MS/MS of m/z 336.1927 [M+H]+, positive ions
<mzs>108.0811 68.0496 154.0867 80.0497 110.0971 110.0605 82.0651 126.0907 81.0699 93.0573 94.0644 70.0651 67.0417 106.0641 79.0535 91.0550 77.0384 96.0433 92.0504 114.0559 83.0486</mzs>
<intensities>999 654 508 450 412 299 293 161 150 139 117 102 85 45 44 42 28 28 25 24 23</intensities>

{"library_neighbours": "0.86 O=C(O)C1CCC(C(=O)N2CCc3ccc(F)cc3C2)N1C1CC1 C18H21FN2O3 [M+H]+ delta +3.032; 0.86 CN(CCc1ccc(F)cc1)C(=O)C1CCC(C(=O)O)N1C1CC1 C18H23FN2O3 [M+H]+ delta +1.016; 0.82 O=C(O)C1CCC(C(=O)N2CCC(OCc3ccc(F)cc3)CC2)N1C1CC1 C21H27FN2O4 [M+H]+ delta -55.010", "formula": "C17H25N3O4", "fragments": "154.0867 C8H12NO2+, 108.0811 C7H10N+, 68.0496 C4H6N+", "smiles": "o1nc(CC)c(CNC(=O)C2CCC(C(=O)O)N2C2CC2)c1CC", "instrument": "Bruker timsTOF Pro 2", "collision_energy": "60 eV", "ccs": "183.9"}
